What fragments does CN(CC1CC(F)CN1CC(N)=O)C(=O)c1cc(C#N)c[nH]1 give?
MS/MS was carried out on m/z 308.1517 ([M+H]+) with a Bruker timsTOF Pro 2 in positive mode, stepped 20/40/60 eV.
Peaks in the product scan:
82.0652 16 C5H8N+
94.0654 72 C6H8N+
96.0809 27 C6H10N+
102.0715 34 C5H9FN+
114.0717 78 C6H9FN+
119.0242 11 C6H3N2O+
139.0868 23 C7H11N2O+
145.1139 51 C7H14FN2+
159.0932 67 C7H12FN2O+
190.1356 35 C8H17FN3O+
263.1307 60 C13H16FN4O+
308.1523 100 C14H19FN5O2+
